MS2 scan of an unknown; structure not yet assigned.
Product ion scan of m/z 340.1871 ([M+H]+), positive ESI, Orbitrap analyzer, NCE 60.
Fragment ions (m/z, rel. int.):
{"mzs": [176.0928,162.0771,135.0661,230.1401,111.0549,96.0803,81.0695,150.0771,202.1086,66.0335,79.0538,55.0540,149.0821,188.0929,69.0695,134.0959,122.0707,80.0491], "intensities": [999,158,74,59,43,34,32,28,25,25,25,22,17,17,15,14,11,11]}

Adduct [M+H]+ -> M = 340.1871 - 1.0073 = 339.1798 Da
17 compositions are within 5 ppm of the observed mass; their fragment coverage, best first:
C17H21N7O -2.8 ppm, 100%
C16H25N3O5 +1.2 ppm, 20%
C10H26N7O4P +4.2 ppm, 16%
C14H27F2N3O2S +1.8 ppm, 13%
Only C17H21N7O explains m/z 162.0771, assigning it to C7H8N5+; C16H25N3O5 does not.
Best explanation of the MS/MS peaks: C17H21N7O (-2.8 ppm, RDBE 11).
Explained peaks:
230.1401 C12H16N5+, loss of C5H6N2O
176.0928 C8H10N5+, loss of C9H12N2O
162.0771 C7H8N5+, loss of C10H14N2O
135.0661 C6H7N4+, loss of C11H15N3O
111.0549 C5H7N2O+, loss of C12H15N5
Assign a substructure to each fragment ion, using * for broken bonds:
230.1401 *CC1CCCN(c2ccc3nnc(C)n3n2)C1
135.0661 *c1ccc2nnc(C)n2n1
111.0549 *Oc1ncc(C)cn1
The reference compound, Cc1cnc(OCC2CCCN(c3ccc4nnc(C)n4n3)C2)nc1, has the formula C17H21N7O.
